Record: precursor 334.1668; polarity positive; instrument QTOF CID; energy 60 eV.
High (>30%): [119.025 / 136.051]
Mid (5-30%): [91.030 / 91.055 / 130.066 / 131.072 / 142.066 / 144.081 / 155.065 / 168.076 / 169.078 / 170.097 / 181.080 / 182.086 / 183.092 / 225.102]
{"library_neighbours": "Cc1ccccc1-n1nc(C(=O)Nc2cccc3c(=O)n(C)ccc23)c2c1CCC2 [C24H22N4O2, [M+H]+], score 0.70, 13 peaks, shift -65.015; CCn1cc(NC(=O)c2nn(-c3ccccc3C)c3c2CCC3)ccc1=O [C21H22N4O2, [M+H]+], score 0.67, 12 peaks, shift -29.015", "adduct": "[M+H]+", "neutral_mass": "333.1590", "candidate_formulas": "C19H19N5O (+1.7 ppm), C11H20F5N5O (+2.2 ppm), C11H23N7O3S (+3.6 ppm); 36 CHNOPSFCl formulas within 10 ppm", "formula": "C19H19N5O", "smiles": "Cc1ccccc1-n1nc(C(=O)Nc2ccc(N)nc2)c2c1CCC2", "name": "N-(6-aminopyridin-3-yl)-1-(2-methylphenyl)-1H,4H,5H,6H-cyclopenta[c]pyrazole-3-carboxamide"}
